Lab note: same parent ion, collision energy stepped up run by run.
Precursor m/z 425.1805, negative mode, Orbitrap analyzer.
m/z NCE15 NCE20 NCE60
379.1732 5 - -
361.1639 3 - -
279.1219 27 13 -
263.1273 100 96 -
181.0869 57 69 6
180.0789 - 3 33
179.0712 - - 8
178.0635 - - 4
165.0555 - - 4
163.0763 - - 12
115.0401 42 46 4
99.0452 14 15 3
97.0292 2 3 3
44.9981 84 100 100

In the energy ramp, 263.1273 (C15H19O4-) starts as the base peak and 44.9981 (CHO2-) ends as it.
Adduct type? [M+HCOO]-. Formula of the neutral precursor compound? C20H28O7. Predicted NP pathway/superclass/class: Terpenoids / Sesquiterpenoids / Germacrane sesquiterpenoids. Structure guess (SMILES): CC=C(C)C(=O)OC1C=C(CO)C(=O)C(OC(=O)C(C)=CCO)C1C(C)C. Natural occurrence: Sphaeranthus confertifolius.
